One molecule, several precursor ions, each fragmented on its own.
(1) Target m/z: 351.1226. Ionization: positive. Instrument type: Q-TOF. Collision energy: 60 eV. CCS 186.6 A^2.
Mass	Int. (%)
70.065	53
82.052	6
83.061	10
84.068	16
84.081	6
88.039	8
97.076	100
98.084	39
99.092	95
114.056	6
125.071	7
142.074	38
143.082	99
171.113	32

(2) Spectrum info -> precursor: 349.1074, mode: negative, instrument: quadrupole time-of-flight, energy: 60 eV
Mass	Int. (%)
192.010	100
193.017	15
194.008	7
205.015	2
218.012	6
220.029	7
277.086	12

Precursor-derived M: 350.1153 from 351.1226 as [M+H]+; 350.1147 from 349.1074 as [M-H]-.
Question: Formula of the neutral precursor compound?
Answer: C16H19ClN4O3
Question: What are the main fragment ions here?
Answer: from the [M-H]- precursor, 277.086 C13H14ClN4O-; 220.029 C10H7ClN3O-; 218.012 C10H5ClN3O-; 193.017 C9H6ClN2O-
Question: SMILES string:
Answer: CCOC(=O)N1CCN(Cc2nc3ccc(Cl)cc3c(=O)[nH]2)CC1
Question: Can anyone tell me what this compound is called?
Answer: ethyl 4-[(6-chloro-4-oxo-3,4-dihydroquinazolin-2-yl)methyl]piperazine-1-carboxylate
